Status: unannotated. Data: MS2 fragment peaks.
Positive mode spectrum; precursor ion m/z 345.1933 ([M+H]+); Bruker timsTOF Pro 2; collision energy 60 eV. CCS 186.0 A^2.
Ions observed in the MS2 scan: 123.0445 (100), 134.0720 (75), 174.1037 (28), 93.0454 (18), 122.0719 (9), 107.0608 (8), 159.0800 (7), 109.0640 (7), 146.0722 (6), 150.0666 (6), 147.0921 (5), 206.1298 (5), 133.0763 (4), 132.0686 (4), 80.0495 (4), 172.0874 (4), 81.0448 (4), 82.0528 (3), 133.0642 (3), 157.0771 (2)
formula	C18H24N4O3
smiles	COC1CC(CNC(=O)c2cc(C)c(C)o2)N(c2cc(C)ncn2)C1
